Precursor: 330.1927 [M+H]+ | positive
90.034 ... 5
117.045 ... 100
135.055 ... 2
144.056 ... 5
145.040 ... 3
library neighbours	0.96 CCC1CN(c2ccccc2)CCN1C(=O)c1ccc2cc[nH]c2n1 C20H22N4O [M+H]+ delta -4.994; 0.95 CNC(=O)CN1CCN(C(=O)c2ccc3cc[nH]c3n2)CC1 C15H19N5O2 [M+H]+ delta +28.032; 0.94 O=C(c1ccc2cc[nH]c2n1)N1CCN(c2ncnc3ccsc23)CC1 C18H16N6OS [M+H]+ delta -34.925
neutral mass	329.1852
formula	C17H23N5O2
fragments	144.056 C8H6N3+, 117.045 C7H5N2+
smiles	C1CN(CC(=O)NC(C)C)CCN1C(=O)c1ccc2cc[nH]c2n1
instrument	Bruker timsTOF Pro 2
collision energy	60 eV
ccs	177.6
